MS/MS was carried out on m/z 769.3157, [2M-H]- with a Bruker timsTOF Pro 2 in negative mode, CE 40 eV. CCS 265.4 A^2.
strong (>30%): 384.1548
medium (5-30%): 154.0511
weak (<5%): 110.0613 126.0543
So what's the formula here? C18H22F3N3O3. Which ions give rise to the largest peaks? 154.0511 C7H8NO3-. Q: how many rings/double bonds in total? 8. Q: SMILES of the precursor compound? O=C(O)C1CCCN1CC(=O)N1CCN(c2cccc(C(F)(F)F)c2)CC1.
